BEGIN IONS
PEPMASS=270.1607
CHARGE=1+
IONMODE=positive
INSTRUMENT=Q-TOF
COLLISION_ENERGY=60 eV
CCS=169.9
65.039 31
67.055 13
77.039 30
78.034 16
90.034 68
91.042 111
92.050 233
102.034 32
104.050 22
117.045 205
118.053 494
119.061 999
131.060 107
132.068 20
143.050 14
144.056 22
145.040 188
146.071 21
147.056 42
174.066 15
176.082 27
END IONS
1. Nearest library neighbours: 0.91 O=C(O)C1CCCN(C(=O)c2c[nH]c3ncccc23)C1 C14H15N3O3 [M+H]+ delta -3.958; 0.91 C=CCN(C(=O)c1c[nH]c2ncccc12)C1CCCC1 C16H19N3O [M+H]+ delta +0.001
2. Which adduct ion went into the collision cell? [M+H]+
3. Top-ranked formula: C16H19N3O
4. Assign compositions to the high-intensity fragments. 147.056 C8H7N2O+, 145.040 C8H5N2O+, 119.061 C7H7N2+, 118.053 C7H6N2+, 117.045 C7H5N2+, 92.050 C6H6N+, 91.042 C6H5N+, 90.034 C6H4N+
5. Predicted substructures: amide; pyridine
6. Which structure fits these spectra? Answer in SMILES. CN(C(=O)c1c[nH]c2ncccc12)C(C1CC1)C1CC1
